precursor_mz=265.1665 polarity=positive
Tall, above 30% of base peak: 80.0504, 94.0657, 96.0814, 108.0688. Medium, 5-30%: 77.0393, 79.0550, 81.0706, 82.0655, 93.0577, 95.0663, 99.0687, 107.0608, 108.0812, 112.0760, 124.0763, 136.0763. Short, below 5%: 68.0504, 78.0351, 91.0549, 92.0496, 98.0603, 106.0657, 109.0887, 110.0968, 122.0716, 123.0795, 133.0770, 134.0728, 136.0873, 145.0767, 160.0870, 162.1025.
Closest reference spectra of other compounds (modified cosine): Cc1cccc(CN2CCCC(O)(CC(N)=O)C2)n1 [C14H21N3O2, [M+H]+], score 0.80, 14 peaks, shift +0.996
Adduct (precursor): [M+H]+
State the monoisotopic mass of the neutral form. 264.1586
Possible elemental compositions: C10H21FN4O3 (-2.1 ppm), C13H20N4O2 (+2.3 ppm), C11H25N2O3P (-4.0 ppm), C13H28OS2 (+4.0 ppm), C12H25ClN2O2 (-4.7 ppm); 7 CHNOPSFCl formulas within 10 ppm
Which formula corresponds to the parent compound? C13H20N4O2
Groups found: amide; alcohol; tertiary amine; piperidine; pyrimidine
Report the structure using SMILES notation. Cc1cc(CN2CCCC(O)(CC(N)=O)C2)ncn1
MS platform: Bruker timsTOF Pro 2
Energy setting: 60 eV
CCS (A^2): 161.5
